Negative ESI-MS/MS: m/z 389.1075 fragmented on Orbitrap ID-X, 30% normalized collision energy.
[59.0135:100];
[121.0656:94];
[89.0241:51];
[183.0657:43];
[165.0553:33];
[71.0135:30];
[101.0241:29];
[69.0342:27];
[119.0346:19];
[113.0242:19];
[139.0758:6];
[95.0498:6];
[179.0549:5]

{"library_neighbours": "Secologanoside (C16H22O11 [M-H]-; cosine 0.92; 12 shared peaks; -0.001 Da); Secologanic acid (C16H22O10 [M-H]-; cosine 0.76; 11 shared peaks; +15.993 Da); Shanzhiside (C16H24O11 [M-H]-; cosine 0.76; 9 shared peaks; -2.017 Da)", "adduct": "[M-H]-", "candidate_formulas": "C17H23FO7S (-0.2 ppm), C10H23FN6O5S2 (-2.0 ppm), C10H20F6N4O3S (-3.2 ppm), C16H22O11 (-3.7 ppm); 77 CHNOPSFCl formulas within 5 ppm", "formula": "C16H22O11", "fragments": "183.0657 C9H11O4-, 165.0553 C9H9O3-, 121.0656 C8H9O-, 101.0241 C4H5O3-, 89.0241 C3H5O3-, 71.0135 C3H3O2-, 69.0342 C4H5O-, 59.0135 C2H3O2-", "class": "Organooxygen compounds", "groups": "carboxylic acid, lactone, alcohol, glycoside", "smiles": "CC1OC(=O)CC2C(C(=O)O)=COC(OC3OC(CO)C(O)C(O)C3O)C12", "main_family": "Oleaceae"}
